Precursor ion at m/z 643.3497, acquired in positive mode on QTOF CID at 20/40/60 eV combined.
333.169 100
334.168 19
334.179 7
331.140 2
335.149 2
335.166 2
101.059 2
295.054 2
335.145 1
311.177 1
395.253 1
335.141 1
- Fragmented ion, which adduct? [2M+Na]+
- Elemental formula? C18H22N4O
- MS2 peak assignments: 333.169 C18H22N4NaO+
